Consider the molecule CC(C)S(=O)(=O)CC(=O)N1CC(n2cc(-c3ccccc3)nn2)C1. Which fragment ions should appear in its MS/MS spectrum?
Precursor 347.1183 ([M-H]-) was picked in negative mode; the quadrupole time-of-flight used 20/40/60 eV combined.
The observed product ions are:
89.040 8
107.017 5 C3H7O2S-
116.051 37
117.047 35
142.067 13
144.057 100 C8H6N3-
147.012 22 C5H7O3S-
176.038 3 C6H10NO3S-
213.104 4
319.113 45
347.119 60 C16H19N4O3S-
Collision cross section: 183.2
